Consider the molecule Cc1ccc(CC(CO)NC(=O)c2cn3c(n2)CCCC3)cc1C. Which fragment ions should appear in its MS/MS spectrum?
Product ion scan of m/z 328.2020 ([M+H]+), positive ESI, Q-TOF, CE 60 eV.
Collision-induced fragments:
79.029 = 2 = C4H3N2+, 91.055 = 3 = C7H7+, 94.065 = 4, 107.024 = 27 = C5H3N2O+, 119.086 = 8 = C9H11+, 121.040 = 2 = C6H5N2O+, 121.076 = 9 = C7H9N2+, 149.071 = 100 = C8H9N2O+
